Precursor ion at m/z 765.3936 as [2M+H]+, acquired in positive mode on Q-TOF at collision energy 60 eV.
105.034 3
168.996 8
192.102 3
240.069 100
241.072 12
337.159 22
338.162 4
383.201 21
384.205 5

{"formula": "C19H30N2O4S", "fragments": "240.069 C11H14NO3S+, 168.996 C7H5O3S+, 105.034 C7H5O+", "rdbe": "6", "smiles": "CCN(CC)S(=O)(=O)c1cccc(C(=O)N2CCCC(COCC)C2)c1"}
